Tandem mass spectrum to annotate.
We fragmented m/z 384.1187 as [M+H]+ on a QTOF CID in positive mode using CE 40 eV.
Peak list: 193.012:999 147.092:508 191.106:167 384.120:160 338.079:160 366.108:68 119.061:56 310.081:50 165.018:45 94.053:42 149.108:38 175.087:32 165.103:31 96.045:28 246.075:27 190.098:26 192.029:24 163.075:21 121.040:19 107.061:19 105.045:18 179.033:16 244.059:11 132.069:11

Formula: C20H18FN3O2S
Smiles: Cc1c(C(=O)NC2CCCN(c3cccnc3)C2=O)sc2cccc(F)c12
